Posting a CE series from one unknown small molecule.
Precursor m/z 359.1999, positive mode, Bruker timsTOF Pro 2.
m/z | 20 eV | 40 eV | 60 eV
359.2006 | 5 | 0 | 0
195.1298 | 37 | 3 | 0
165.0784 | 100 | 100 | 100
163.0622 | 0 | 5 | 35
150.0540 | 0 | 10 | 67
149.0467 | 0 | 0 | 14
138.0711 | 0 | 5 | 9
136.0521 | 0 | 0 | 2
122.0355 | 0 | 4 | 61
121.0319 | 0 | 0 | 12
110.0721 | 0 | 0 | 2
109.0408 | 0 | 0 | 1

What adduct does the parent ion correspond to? [M+H]+
Exercise: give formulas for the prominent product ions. 195.1298 C11H16FN2+, 165.0784 C7H9N4O+, 163.0622 C7H7N4O+, 150.0540 C6H6N4O+, 149.0467 C6H5N4O+, 122.0355 C5H4N3O+, 121.0319 C7H4FN+
Elemental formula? C18H23FN6O
Structure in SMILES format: CC1CN(C(=O)Nc2cnc(N(C)C)nc2)CCN1c1ccccc1F
